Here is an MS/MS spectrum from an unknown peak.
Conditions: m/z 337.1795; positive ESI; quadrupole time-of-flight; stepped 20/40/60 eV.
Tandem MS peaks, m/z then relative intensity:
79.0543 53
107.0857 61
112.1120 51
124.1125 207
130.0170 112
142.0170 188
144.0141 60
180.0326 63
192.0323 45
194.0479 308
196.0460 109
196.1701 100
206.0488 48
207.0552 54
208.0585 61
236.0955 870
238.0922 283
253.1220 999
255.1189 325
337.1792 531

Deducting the [M+H]+ adduct from the precursor gives 337.1795 - 1.0073 = 336.1722 Da.
39 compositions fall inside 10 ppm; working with C17H25ClN4O (+1.6 ppm; RDBE 7).
Main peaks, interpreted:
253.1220 C12H18ClN4+, loss of C5H8O
236.0955 C12H15ClN3+, loss of C5H11NO
196.1701 C12H22NO+, loss of C5H4ClN3
194.0479 C9H9ClN3+, loss of C8H17NO
142.0170 C5H5ClN3+, loss of C12H21NO
130.0170 C4H5ClN3+, loss of C13H21NO
124.1125 C8H14N+, loss of C9H12ClN3O
Matched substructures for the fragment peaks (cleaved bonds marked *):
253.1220 *NC1(C2CCN(c3ncc(Cl)cn3)CC2)CC1
236.0955 *C1(C2CCN(c3ncc(Cl)cn3)CC2)CC1
194.0479 *C1CCN(c2ncc(Cl)cn2)CC1
130.0170 *N(*)c1ncc(Cl)cn1
The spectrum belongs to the C17H25ClN4O compound CCC(C)C(=O)NC1(C2CCN(c3ncc(Cl)cn3)CC2)CC1.
